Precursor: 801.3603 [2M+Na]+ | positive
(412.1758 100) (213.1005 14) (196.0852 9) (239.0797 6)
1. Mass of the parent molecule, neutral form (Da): 389.1852
2. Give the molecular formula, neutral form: C22H23N5O2
3. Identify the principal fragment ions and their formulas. 239.0797 C12H12N2NaO2+, 213.1005 C11H14N2NaO+, 196.0852 C10H11N3Na+
4. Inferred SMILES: Cn1cc(-c2ccccc2)c(NC(=O)NCc2cccc(N3CCCC3=O)c2)n1
5. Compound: 3-(1-methyl-4-phenyl-1H-pyrazol-3-yl)-1-{[3-(2-oxopyrrolidin-1-yl)phenyl]methyl}urea
6. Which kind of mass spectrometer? Bruker timsTOF Pro 2
7. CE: 60 eV
8. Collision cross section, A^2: 270.5
